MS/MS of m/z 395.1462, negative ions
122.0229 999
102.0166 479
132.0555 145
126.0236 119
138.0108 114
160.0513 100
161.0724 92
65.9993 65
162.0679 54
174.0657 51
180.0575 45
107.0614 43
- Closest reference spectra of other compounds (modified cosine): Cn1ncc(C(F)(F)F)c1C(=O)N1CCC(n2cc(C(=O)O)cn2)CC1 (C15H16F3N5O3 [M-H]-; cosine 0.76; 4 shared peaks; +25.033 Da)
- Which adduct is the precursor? [M-H]-
- Determine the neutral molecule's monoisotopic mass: 396.1522
- From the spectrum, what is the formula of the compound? C17H19F3N6O2
- PRECURSOR_FORMULA: C17H18F3N6O2-
- Note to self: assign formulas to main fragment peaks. 161.0724 C9H9N2O-, 160.0513 C8H6N3O-, 132.0555 C7H6N3-
- Canonical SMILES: c1c(O)nn2c(C)c(CCC(=O)NCc3c(C(F)(F)F)cnn3C)c(C)nc12
- MS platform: Bruker timsTOF Pro 2
- Collision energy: 60 eV
- CCS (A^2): 185.3
